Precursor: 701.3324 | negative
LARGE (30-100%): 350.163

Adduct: [2M-H]-
Neutral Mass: 351.1695
Formula: C19H21N5O2
Instrument: Bruker timsTOF Pro 2
Collision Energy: 20 eV
Ccs: 267.6
